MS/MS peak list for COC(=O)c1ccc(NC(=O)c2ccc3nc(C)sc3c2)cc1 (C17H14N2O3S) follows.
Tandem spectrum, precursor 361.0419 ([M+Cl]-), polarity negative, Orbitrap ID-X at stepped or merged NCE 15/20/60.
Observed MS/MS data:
strong (>30%): 148.0217 325.0651
medium (5-30%): 41.9980
weak (<5%): 266.0515
